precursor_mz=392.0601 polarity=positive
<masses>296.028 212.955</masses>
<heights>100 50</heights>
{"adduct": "[M+H]+", "neutral_mass": "391.0532", "formula": "C17H18BrN3O3", "smiles": "n1ccc(OC2CCCN(C(=O)c3cc(OC)ccc3Br)C2)nc1", "instrument": "Orbitrap ID-X", "collision_energy": "NCE 20"}
